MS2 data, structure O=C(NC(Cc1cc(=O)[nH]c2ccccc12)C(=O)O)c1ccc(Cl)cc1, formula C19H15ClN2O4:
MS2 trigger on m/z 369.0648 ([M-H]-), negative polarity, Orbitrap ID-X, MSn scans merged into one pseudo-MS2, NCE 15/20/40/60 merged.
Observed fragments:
170.060 / 1.00 [C11H8NO-], 325.074 / 0.57 [C18H14ClN2O2-], 154.006 / 0.42 [C7H5ClNO-], 41.998 / 0.30 [CNO-], 142.066 / 0.25 [C10H8N-]
158.060 / 0.17 [C10H8NO-], 214.050 / 0.10 [C12H8NO3-], 369.064 / 0.08 [C19H14ClN2O4-], 339.053 / 0.06, 116.050 / 0.03 [C8H6N-]
169.053 / 0.03, 168.045 / 0.02 [C11H6NO-], 180.022 / 0.02 [C9H7ClNO-]
